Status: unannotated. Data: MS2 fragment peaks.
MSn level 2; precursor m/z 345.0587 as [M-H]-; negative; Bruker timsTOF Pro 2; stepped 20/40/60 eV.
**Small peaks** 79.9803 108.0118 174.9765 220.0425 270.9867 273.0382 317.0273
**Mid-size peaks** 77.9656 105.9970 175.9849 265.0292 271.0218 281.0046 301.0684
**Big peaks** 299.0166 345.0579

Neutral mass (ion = [M-H]-): 345.0587 + 1.0073 = 346.0660 Da.
Within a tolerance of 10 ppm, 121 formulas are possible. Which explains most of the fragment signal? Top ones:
C13H18N2O5S2 +0.8 ppm, 98%
C13H16ClFN4O2S -2.0 ppm, 98%
C8H19ClN6O3S2 +3.2 ppm, 98%
Result: C13H18N2O5S2 (+0.8 ppm, RDBE 6). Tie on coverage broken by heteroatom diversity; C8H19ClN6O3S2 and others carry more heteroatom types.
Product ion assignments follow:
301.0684 C12H17N2O3S2-, loss of carbon dioxide (CO2)
299.0166 C11H11N2O4S2-, loss of ethanol (C2H6O)
281.0046 C11H9N2O3S2-, loss of C2H8O2
273.0382 C10H13N2O3S2-, loss of C3H4O2
271.0218 C10H11N2O3S2-, loss of C3H6O2
175.9849 C5H6NO2S2-, loss of C8H11NO3
77.9656 NO2S-, loss of C13H17NO3S
Fragment-to-structure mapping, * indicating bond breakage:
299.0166 *C(=O)C1CCCN1C(=O)c1sc(S(N)(=O)=O)cc1C
273.0382 *C1CCCN1C(=O)c1sc(S(N)(=O)=O)cc1C
271.0218 *C1CCCN1C(=O)c1sc(S(N)(=O)=O)cc1C
175.9849 *c1sc(S(N)(=O)=O)cc1C
The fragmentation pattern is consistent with NS(=O)(=O)c1cc(C)c(C(=O)N2CCCC2C(=O)OCC)s1, formula C13H18N2O5S2.
